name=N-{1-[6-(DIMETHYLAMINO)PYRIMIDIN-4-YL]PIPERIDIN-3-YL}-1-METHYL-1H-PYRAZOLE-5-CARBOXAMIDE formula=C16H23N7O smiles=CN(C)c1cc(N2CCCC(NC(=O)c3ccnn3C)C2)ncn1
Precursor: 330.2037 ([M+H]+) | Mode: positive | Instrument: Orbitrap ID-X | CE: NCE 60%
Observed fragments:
[95.0603, 7%] <C5H7N2+>, [109.0396, 52%] <C5H5N2O+>, [139.0978, 6%] <C6H11N4+>, [151.0977, 57%] <C7H11N4+>, [177.1135, 68%] <C9H13N4+>,
[192.1131, 8%] <C10H14N3O+>, [205.1448, 100%] <C11H17N4+>, [248.1507, 10%] <C12H18N5O+>
